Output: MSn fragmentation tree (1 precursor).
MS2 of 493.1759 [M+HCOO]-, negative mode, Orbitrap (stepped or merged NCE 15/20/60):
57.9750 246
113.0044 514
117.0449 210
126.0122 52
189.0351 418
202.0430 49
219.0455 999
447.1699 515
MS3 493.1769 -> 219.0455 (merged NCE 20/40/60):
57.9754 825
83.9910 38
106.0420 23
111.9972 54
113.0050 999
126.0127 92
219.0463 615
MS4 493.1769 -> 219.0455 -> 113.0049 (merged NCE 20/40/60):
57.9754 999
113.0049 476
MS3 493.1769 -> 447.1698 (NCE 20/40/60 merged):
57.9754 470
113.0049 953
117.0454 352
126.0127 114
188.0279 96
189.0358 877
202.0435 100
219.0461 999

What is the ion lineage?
C23H25N8O3S- -(CH2O2)-> C22H23N8OS-
Formula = C22H24N8OS
Smiles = CN(C)c1nc(N)nc(CSc2nnc(CCc3ccccc3O)n2-c2ccccc2)n1
